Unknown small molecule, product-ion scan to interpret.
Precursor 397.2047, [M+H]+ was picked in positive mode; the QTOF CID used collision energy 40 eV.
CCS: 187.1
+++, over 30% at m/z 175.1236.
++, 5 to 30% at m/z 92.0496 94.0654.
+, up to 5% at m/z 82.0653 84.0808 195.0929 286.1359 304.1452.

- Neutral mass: 396.1962
- Deduce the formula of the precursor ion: C22H26FN4O2+
- The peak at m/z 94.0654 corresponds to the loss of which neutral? C16H18FN3O2
- Best-fit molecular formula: C22H25FN4O2
- Rings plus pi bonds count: 12
- Structural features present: amide, lactam, tertiary amine, benzene ring, pyridine, piperidine, aryl fluoride
- SMILES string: O=C(Nc1ccc(F)c(N2CCCC2=O)c1)C1CCCCN1Cc1cccnc1
